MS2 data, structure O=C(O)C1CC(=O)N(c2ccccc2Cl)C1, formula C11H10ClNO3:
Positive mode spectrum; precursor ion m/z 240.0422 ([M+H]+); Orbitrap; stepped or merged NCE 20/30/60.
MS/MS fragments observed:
over 30%: 140.0259 [C7H7ClN+]; 240.0419 [C11H11ClNO3+]
5 to 30%: 77.0381 [C6H5+]; 95.0487; 194.0366 [C10H9ClNO+]
up to 5%: 104.0490 [C7H6N+]; 105.0568 [C7H7N+]; 130.0647 [C9H8N+]
